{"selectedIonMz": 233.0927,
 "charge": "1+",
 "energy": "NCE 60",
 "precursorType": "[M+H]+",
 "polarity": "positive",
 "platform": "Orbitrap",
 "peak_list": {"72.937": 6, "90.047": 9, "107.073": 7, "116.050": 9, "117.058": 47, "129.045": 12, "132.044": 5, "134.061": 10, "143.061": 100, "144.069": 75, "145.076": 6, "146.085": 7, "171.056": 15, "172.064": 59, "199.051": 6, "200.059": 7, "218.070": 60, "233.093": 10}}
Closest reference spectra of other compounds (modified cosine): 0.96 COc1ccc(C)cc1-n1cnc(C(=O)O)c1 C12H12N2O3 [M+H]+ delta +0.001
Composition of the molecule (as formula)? C12H12N2O3
Classification: Carboxylic acids and derivatives
Functional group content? carboxylic acid; lactam; aniline nitrogen; benzene ring; pyrrolidine
Predicted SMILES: O=C(O)c1ccc2c(c1)NC(=O)C1CCCN21
